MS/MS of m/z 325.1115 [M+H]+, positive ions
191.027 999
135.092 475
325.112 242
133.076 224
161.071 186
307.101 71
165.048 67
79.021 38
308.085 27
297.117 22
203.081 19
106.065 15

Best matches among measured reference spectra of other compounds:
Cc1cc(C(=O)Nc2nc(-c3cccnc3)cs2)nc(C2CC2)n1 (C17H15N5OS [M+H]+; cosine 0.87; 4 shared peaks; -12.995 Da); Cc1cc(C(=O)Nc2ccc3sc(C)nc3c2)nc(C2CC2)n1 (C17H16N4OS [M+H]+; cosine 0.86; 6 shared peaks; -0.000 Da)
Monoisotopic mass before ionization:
324.1045
Deduce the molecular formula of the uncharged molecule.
C17H16N4OS
Identify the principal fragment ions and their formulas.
307.101 C17H15N4S+, 191.027 C9H7N2OS+, 161.071 C9H9N2O+, 135.092 C8H11N2+, 133.076 C8H9N2+
Which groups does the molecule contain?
amide; benzene ring; thiazole; pyrimidine
Putative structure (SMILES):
c12cc(NC(=O)c3ncnc4c3CCCC4)ccc1sc(C)n2
Which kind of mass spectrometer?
Orbitrap ID-X
Collision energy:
NCE 45%
